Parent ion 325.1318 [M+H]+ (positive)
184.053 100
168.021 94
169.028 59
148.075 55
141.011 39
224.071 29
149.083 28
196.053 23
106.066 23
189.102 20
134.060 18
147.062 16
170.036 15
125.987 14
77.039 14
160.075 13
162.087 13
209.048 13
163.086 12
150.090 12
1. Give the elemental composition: C16H21ClN2O3
2. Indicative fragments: 77.039 = phenyl
3. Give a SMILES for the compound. COc1ccc(Cl)c(N2CCN(CC3(C(=O)O)CC3)CC2)c1
4. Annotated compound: 1-{[4-(2-chloro-5-methoxyphenyl)piperazin-1-yl]methyl}cyclopropane-1-carboxylic acid
5. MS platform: Bruker timsTOF Pro 2
6. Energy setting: 60 eV
7. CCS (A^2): 177.9
